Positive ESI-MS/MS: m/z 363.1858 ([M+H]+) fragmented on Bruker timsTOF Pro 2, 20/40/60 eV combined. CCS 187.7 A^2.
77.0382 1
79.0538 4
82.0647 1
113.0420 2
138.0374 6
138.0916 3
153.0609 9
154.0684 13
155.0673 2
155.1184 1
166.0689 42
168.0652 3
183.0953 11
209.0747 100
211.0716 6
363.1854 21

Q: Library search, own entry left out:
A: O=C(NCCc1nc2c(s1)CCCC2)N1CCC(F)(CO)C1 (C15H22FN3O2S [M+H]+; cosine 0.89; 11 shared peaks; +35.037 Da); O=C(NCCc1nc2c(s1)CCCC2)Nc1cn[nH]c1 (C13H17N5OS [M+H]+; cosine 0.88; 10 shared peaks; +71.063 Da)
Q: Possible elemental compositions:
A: C13H29F3N4S2 (-0.1 ppm), C14H29ClF2N2O4 (+0.4 ppm), C18H26N4O2S (+2.4 ppm), C17H28ClF5 (-4.0 ppm), C18H23FN4O3 (+8.6 ppm); 59 CHNOPSFCl formulas within 10 ppm
Q: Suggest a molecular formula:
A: C18H26N4O2S
Q: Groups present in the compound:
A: lactam; urea; thiazole
Q: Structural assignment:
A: C1CCc2nc(CCNC(=O)NC3CCC(=O)NC34CCC4)sc2C1
Q: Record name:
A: 3-{6-oxo-5-azaspiro[3.5]nonan-9-yl}-1-[2-(4,5,6,7-tetrahydro-1,3-benzothiazol-2-yl)ethyl]urea
